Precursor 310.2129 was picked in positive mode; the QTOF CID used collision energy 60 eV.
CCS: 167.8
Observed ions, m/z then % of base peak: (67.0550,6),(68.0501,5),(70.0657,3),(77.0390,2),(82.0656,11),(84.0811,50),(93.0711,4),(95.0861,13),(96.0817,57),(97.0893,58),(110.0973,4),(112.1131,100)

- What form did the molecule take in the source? [M+H]+
- What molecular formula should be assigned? C16H27N3O3
- Report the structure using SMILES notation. Cc1noc(C)c1CCCNC(=O)N1CCCC1C(C)(C)O
